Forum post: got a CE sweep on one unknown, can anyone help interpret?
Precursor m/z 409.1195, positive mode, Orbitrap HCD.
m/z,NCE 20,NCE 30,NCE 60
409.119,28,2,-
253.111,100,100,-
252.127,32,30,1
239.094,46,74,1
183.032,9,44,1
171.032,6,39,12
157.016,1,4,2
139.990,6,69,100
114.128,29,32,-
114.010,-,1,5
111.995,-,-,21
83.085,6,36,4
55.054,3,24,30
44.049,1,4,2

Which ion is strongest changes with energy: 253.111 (C13H18ClN2O+) at the low end, 139.990 (C6H3ClNO+) at the high end.
Adduct: [M+H]+
Fragments: 253.111 C13H18ClN2O+; 252.127 C13H19ClN3+; 239.094 C12H16ClN2O+; 183.032 C8H8ClN2O+; 171.032 C7H8ClN2O+; 139.990 C6H3ClNO+; 114.128 C7H16N+; 111.995 C5H3ClN+
Formula: C19H22Cl2N4O2
Smiles: CC(C)CC(CN(C)C(=O)c1ccncc1Cl)NC(=O)c1ccncc1Cl
